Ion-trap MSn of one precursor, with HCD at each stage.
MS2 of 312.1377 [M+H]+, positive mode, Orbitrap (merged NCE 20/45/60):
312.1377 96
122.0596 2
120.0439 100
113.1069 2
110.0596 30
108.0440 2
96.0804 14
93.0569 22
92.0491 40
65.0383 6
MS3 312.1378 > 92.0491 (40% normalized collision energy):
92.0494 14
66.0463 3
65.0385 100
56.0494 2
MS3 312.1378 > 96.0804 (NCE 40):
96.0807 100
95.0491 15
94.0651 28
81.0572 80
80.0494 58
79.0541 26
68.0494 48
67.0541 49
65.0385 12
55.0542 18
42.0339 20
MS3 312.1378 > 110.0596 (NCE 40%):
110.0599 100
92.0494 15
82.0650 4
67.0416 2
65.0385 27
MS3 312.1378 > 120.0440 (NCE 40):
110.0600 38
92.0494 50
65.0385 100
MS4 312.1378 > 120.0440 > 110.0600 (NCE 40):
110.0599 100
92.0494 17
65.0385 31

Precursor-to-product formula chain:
C14H22N3O3S+ -(C8H16N2O3S)-> C6H6N+
C14H22N3O3S+ -(C8H12N2O3S)-> C6H10N+
C14H22N3O3S+ -(C8H14N2O2S)-> C6H8NO+
C14H22N3O3S+ -(C7H16N2O2S)-> C7H6NO+
Elemental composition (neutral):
C14H21N3O3S
Output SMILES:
Cc1ncccc1C(=O)NCC1CCN(S(C)(=O)=O)CC1
